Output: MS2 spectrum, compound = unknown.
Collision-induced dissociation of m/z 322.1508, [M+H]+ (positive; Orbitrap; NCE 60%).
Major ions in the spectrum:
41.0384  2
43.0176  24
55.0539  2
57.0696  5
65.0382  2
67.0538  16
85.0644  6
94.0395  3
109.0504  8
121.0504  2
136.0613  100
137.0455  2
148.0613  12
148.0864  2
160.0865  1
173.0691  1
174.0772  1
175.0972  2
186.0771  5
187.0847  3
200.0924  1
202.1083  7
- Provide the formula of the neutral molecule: C14H19N5O4
- What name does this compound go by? famciclovir
- Enter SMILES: CC(=O)OCC(CCn1cnc2cnc(N)nc21)COC(C)=O
